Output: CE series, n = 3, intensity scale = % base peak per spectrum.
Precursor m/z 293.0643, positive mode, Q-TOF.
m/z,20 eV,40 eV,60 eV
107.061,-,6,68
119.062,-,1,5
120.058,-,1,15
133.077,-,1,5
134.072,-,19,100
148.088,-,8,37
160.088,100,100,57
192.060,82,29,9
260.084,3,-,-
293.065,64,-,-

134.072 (C7H8N3+) becomes the base peak at high energy, while 160.088 (C9H10N3+) holds that role at low energy.
1. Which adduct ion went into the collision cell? [M+H]+
2. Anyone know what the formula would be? C11H12N6S2
3. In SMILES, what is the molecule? c1c(C)nc2nc(CSc3nnc(N)s3)cn2c1C
